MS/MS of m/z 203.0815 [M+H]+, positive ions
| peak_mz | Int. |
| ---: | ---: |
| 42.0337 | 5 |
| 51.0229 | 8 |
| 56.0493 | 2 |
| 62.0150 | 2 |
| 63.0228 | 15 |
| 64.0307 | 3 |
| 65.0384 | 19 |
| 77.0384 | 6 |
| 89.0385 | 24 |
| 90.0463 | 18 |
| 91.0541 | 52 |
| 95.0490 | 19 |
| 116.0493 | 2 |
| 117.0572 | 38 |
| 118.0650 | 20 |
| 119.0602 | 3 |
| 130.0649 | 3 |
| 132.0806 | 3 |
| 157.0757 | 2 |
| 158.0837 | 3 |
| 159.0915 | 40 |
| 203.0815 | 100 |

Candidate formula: C11H10N2O2. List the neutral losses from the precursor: CO2 (carbon dioxide) to 159.0915. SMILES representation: Cc1ccnn1-c1ccc(C(=O)O)cc1. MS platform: Orbitrap ID-X, MSn scans merged into one pseudo-MS2. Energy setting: stepped or merged NCE 20/40/45/60.
